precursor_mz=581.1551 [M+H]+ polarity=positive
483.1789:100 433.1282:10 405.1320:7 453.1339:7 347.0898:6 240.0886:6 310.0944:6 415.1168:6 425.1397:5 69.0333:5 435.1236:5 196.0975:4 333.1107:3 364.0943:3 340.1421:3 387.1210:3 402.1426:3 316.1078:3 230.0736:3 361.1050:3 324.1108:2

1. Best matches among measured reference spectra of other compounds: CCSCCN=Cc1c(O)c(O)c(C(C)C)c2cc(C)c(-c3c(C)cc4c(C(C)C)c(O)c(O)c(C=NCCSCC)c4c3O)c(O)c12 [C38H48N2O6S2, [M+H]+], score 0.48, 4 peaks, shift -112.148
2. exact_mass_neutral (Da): 580.1483
3. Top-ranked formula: C23H26FN6O9P
4. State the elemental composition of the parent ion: C23H27FN6O9P+
5. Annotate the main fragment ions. 483.1789 C23H24FN6O5+, 333.1107 C14H14FN6O3+, 69.0333 C4H5O+
6. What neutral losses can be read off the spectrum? H3O4P (phosphoric acid) to 483.1789
7. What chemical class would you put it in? Benzene and substituted derivatives / Aniline and substituted anilines
8. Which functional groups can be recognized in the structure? lactam, methoxy, aniline nitrogen, phosphate, benzene ring, pyridine, pyrimidine
9. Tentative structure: COc1cc(Nc2ncc(F)c(Nc3ccc4c(n3)N(COP(=O)(O)O)C(=O)C(C)(C)O4)n2)cc(OC)c1OC
10. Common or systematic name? Fostamatinib
11. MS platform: Orbitrap ID-X
12. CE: NCE 15/20/60 merged
